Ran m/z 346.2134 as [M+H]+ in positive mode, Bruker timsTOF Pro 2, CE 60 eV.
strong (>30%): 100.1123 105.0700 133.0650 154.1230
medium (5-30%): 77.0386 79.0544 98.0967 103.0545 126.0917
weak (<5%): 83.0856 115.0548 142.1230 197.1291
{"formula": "C19H27N3O3", "smiles": "O=C(NCCC(=O)N1CCCCCC1)NC1CCOc2ccccc21"}
